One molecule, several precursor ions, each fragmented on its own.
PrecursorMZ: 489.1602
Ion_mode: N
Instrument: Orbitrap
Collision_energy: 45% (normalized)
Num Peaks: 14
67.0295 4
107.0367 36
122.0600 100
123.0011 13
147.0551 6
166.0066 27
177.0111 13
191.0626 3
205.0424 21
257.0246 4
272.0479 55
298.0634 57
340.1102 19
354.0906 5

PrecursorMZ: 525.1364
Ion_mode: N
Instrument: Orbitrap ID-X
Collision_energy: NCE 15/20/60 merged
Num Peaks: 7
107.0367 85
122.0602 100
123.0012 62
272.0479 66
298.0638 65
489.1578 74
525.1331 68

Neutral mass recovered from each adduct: 490.1675 from 489.1602 as [M-H]-, 490.1670 from 525.1364 as [M+Cl]-.
What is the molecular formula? C26H26N4O4S
What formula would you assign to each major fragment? from the [M-H]- precursor, 354.0906 C18H16N3O3S-
Compound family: Organoheterocyclic compounds / Thienopyrimidines
Any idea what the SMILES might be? COc1cccc(NC(=O)C2CCCN(c3nc4ccsc4c(=O)n3-c3cccc(OC)c3)C2)c1
Compound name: N-(3-METHOXYPHENYL)-1-[3-(3-METHOXYPHENYL)-4-OXO-3H,4H-THIENO[3,2-D]PYRIMIDIN-2-YL]PIPERIDINE-3-CARBOXAMIDE
